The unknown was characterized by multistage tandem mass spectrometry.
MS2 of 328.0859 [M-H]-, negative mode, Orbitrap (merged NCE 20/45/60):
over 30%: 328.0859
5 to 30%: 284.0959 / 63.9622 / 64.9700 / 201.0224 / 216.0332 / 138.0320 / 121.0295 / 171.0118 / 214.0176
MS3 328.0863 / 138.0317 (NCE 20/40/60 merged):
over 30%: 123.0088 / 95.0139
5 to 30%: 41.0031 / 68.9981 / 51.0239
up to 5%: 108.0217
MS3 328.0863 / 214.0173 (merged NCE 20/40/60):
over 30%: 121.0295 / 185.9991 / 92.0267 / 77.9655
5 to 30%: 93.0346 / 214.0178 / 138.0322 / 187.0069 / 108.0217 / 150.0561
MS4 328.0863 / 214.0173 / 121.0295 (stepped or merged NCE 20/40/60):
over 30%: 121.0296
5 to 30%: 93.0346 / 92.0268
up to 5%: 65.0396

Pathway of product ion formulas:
C14H18NO6S-, minus C6H10O2 gives C8H8NO4S-, minus CH3NO2S gives C7H5O2-
Question: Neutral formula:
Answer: C14H19NO6S
Question: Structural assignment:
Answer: COc1ccc(S(=O)(=O)N2CCC(C(=O)O)CC2)c(OC)c1
